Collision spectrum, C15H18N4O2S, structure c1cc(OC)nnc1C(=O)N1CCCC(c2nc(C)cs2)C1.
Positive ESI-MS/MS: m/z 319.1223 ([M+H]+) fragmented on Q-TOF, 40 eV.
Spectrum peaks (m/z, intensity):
strong (>30%):
166.069
medium (5-30%):
151.045	137.035	109.040	150.038	154.068	112.022	168.065
weak (<5%):
164.054	140.053	192.113	133.089	209.075	81.045	153.060	220.108
Collision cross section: 167.9
